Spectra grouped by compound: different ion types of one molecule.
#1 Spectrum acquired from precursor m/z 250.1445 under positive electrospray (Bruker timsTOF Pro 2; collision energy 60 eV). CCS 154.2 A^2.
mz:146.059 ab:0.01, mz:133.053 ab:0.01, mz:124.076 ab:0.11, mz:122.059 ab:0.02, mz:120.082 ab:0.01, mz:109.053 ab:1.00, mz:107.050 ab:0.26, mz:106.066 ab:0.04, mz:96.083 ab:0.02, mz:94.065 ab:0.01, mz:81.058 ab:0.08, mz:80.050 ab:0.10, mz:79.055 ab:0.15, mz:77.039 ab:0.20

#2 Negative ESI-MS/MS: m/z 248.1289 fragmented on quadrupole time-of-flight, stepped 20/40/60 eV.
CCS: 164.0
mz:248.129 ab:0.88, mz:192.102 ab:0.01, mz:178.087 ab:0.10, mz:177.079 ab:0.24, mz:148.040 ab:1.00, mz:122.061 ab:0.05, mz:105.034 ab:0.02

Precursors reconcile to 249.1372 from 250.1445 as [M+H]+, 249.1362 from 248.1289 as [M-H]-.
Assigned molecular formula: C14H19NO3. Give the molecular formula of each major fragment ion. from the [M+H]+ precursor, 124.076 C7H10NO+, 107.050 C7H7O+, 106.066 C7H8N+, 79.055 C6H7+, 77.039 C6H5+. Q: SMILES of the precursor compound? CCC(=O)Nc1ccc(C)c(OC2CCOC2)c1. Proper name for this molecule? N-[4-methyl-3-(oxolan-3-yloxy)phenyl]propanamide.
